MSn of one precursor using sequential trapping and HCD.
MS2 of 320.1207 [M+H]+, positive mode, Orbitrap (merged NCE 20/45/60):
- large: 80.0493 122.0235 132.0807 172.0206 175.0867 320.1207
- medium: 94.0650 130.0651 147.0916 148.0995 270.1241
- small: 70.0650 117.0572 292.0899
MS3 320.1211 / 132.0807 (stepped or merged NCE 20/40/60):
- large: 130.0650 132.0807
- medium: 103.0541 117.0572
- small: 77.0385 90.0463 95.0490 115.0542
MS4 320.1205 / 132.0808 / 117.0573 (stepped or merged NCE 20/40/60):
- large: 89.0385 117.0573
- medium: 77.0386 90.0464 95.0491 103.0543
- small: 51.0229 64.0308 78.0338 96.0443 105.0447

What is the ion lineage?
C16H16F2N3O2+, minus C7H6F2N2O2 gives C9H10N+, minus CH3 gives C8H7N+
1. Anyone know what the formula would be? C16H15F2N3O2
2. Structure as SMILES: O(c1ccc(C(=O)N2CCCC2c2ccncc2)cn1)C(F)F
